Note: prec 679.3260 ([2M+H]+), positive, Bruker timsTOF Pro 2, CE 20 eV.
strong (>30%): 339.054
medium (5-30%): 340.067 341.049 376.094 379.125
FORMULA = C19H21N3O3
PRECURSOR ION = C38H43N6O6+
